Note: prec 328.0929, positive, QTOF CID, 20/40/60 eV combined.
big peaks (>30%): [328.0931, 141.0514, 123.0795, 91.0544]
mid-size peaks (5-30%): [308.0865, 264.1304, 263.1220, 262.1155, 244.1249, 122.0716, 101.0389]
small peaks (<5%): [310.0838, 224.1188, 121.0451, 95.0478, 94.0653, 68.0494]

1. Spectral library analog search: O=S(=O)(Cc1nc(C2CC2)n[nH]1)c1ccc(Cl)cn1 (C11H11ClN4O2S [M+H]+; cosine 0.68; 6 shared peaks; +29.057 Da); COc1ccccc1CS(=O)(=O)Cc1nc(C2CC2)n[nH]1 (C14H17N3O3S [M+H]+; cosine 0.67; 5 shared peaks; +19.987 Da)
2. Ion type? [M+H]+
3. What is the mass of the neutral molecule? 327.0853
4. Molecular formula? C14H15F2N3O2S
5. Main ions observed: 308.0865 C14H15FN3O2S+, 141.0514 C8H7F2+, 122.0716 C6H8N3+, 121.0451 C8H6F+, 101.0389 C8H5+, 91.0544 C7H7+
6. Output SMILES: O=S(=O)(Cc1ccc(C(F)F)cc1)Cc1nc(C2CC2)n[nH]1
